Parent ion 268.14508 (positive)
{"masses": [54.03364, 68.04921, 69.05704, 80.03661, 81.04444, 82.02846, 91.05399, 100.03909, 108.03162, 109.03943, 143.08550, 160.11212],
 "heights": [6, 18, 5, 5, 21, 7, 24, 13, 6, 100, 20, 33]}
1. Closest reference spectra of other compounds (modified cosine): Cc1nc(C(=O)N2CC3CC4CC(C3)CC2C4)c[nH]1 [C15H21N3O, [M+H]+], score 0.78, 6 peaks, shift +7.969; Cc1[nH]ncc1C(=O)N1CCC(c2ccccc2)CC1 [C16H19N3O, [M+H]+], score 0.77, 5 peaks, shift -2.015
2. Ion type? [M+H]+
3. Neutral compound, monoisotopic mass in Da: 267.1372
4. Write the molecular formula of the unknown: C16H17N3O
5. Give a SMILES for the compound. O=C(c1ccnnc1)N1CCC(Cc2ccccc2)C1
6. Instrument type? Orbitrap ID-X
7. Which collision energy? NCE 45
